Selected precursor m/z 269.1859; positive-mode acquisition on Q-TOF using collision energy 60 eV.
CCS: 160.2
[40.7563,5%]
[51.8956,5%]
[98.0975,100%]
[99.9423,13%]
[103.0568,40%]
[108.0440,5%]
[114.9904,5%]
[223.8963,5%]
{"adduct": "[M+H-CH3OH]+", "candidate_formulas": "C15H28N2O4 (-0.2 ppm), C8H25FN8O3 (+4.9 ppm), C18H27F3 (-5.5 ppm), C18H30ClF (+9.4 ppm); 10 CHNOPSFCl formulas within 10 ppm", "formula": "C15H28N2O4", "rdbe": "3", "groups": "carboxylic acid; methoxy; urea; piperidine", "smiles": "CCC(CC)(CNC(=O)N1CCC(C)C(C(=O)O)C1)OC"}
